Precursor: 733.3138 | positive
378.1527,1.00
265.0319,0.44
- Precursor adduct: [2M+Na]+
- If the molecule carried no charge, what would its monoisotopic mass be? 355.1620
- Proposed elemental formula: C16H20F3N5O
- Which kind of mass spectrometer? Bruker timsTOF Pro 2
- CE: 60 eV
- CCS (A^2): 264.2
